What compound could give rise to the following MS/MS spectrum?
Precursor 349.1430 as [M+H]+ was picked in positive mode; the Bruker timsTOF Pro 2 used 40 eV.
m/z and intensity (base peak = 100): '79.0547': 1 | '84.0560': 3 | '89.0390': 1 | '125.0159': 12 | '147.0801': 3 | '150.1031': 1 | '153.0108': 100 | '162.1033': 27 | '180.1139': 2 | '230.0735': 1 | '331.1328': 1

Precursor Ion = C17H22ClN4O2+
Formula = C17H21ClN4O2
Smiles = Cc1cccc(C(=O)NCC2CC(c3nncn3C)CC2O)c1Cl
